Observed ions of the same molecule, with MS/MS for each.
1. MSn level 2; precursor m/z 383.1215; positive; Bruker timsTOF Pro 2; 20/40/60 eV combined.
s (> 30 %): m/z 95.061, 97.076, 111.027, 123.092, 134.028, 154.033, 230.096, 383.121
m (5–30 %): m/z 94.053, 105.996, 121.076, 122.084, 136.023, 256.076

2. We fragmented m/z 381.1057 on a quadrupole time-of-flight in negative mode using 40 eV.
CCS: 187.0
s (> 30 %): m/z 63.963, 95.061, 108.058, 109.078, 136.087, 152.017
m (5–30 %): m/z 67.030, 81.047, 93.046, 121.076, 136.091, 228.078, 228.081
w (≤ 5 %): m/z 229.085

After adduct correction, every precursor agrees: 382.1142 from 383.1215 as [M+H]+, 382.1130 from 381.1057 as [M-H]-.
- Formula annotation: C16H22N4O3S2
- Assign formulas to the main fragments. from the [M-H]- precursor, 152.017 C7H6NOS-, 136.087 C7H10N3-, 109.078 C6H9N2-, 95.061 C5H7N2-, 63.963 O2S-
- Deduced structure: CCn1cc(C2CS(=O)(=O)CCN2C(=O)NCCc2ccsc2)cn1
